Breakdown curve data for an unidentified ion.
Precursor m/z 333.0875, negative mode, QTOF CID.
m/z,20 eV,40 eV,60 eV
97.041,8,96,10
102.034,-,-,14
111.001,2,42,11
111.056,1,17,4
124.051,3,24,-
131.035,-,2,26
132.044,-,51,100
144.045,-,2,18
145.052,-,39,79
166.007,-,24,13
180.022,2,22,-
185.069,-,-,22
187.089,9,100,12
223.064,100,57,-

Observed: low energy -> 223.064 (C11H12ClN2O-) base peak; high energy -> 132.044 (C8H6NO-) base peak.
1. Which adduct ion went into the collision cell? [M-H]-
2. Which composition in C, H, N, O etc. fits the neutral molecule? C14H15ClN6O2
3. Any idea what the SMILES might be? O=C(Cn1cnnn1)N1CCN(C(=O)c2cccc(Cl)c2)CC1
